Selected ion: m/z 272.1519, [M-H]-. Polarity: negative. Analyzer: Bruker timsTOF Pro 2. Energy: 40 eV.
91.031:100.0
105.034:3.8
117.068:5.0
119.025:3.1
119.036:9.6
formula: C14H19N5O
precursor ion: C14H18N5O-
rdbe: 8
smiles: CC1(C)CCC(NC(=O)c2ccc3nnnn3c2)CC1
name: N-(4,4-dimethylcyclohexyl)-[1,2,3,4]tetrazolo[1,5-a]pyridine-6-carboxamide
